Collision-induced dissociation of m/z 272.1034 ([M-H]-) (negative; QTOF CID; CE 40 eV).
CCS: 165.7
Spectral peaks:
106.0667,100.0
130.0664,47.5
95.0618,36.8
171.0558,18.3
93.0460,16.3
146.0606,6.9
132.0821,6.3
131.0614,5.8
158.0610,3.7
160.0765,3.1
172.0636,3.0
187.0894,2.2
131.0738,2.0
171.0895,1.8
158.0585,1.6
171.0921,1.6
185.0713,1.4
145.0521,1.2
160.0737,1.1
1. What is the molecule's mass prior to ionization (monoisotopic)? 273.1113
2. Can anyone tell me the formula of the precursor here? C14H14N3O3-
3. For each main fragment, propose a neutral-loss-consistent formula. 106.0667 C7H8N-, 95.0618 C5H7N2-, 93.0460 C5H5N2-
4. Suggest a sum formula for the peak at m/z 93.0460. C5H5N2-
5. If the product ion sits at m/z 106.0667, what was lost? C7H6N2O3
6. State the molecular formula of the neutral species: C14H15N3O3
7. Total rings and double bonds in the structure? 9
8. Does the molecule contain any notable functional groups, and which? carboxylic acid; amide; benzene ring; pyrazole
9. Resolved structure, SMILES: c1c(NC(=O)c2cn(C)nc2C)ccc(C)c1C(=O)O
10. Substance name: 5-(1,3-dimethyl-1H-pyrazole-4-amido)-2-methylbenzoic acid
